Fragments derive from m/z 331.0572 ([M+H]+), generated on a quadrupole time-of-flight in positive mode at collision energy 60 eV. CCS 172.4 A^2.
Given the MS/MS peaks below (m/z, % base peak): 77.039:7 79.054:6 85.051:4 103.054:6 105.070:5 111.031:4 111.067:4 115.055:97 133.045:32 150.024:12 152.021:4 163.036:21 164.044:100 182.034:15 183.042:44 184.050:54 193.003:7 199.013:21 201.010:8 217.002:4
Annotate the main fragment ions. 217.002 C10H5ClF3+; 193.003 C8H5ClF3+; 183.042 C10H6F3+; 115.055 C9H7+; 111.067 C4H7N4+; 111.031 C3H3N4O+; 85.051 C2H5N4+; 77.039 C6H5+
Do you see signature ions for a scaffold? 77.039 = phenyl
Proposed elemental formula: C13H10ClF3N4O
Can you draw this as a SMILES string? O=C(Nc1nnc[nH]1)C1(c2cc(C(F)(F)F)ccc2Cl)CC1
